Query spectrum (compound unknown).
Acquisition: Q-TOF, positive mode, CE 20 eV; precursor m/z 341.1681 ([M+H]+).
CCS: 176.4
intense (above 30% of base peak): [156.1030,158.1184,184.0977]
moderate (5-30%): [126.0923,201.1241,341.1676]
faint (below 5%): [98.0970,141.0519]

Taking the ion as [M+H]+, the neutral mass is 341.1681 - 1.0073 = 340.1608 Da.
Taking C17H22F2N2O3 from the 45 candidates at 10 ppm (+2.9 ppm error, RDBE 7).
Identify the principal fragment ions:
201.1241 C9H17N2O3+, loss of C8H6F2
184.0977 C9H14NO3+, loss of C8H9F2N
158.1184 C8H16NO2+, loss of C9H7F2NO
156.1030 C8H14NO2+, loss of C9H9F2NO
126.0923 C7H12NO+, loss of C10H11F2NO2
98.0970 C6H12N+, loss of C11H11F2NO3
Cleaved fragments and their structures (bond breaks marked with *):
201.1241 *NC(=O)N1CCC(C(=O)OC)C(C)C1
184.0977 *C(=O)N1CCC(C(=O)OC)C(C)C1
158.1184 *N1CCC(C(=O)OC)C(C)C1
156.1030 *N1CCC(C(=O)OC)C(C)C1
It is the C17H22F2N2O3 compound drawn as COC(=O)C1CCN(C(=O)NC(C)c2cccc(F)c2F)CC1C.
Note: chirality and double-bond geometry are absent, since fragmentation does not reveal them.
